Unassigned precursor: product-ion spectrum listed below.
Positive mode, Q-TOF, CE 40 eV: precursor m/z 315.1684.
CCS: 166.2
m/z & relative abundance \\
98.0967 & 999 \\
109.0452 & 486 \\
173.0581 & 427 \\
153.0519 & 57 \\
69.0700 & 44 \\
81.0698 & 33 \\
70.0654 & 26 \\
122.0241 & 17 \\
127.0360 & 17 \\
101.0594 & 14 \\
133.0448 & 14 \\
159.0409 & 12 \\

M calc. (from [M+H]+): 315.1684 - 1.0073 = 314.1611 Da
Mass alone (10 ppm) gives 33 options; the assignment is C16H21F3N2O, error +1.7 ppm, RDBE 6.
Sub-formulas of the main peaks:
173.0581 C9H8F3+, loss of C7H14N2O
98.0967 C6H12N+, loss of C10H10F3NO
81.0698 C6H9+, loss of C10H13F3N2O
69.0700 C5H9+, loss of C11H13F3N2O
Fragments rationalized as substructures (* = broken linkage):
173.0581 *CC(c1ccccc1)C(F)(F)F
In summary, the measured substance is c1cccc(C(CC(=O)N2CCC(N)CC2C)C(F)(F)F)c1, of composition C16H21F3N2O.
